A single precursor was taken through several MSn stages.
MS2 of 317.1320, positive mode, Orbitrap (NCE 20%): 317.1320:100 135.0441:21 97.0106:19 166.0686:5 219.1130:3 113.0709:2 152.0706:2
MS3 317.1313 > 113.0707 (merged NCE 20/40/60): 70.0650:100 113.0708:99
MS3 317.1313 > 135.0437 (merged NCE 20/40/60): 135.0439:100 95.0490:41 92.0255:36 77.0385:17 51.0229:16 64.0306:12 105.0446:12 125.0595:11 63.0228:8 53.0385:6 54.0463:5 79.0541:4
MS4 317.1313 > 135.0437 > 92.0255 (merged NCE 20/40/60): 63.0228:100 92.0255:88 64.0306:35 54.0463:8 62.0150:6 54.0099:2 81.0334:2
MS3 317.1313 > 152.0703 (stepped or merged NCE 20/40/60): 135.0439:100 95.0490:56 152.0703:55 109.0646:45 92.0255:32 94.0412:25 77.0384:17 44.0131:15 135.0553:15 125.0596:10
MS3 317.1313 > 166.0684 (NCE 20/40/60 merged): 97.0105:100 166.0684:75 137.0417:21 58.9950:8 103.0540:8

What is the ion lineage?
C17H21N2O2S+ -(C12H12OS)-> C5H9N2O+
C17H21N2O2S+ -(C9H14N2S)-> C8H7O2+ -(C2H3O)-> C6H4O+
C17H21N2O2S+ -(C9H11NS)-> C8H10NO2+
C17H21N2O2S+ -(C8H9NO2)-> C9H12NS+
adduct	[M+H]+
formula	C17H20N2O2S
smiles	c1cc(OC)ccc1C(=O)NC1CCN(Cc2ccsc2)C1
